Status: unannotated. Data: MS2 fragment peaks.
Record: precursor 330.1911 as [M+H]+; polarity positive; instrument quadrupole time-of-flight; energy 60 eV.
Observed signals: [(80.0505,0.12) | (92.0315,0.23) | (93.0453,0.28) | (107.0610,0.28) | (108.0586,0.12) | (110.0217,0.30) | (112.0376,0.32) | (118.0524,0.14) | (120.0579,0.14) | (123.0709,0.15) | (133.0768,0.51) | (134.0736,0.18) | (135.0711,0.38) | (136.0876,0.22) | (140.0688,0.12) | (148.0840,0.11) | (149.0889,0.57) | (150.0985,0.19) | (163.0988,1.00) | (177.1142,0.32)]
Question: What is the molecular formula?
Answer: C15H22F3N5
Question: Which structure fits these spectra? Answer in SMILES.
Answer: C1C(C)CN(c2cc(NC3CC3)ncn2)CCN1CC(F)(F)F
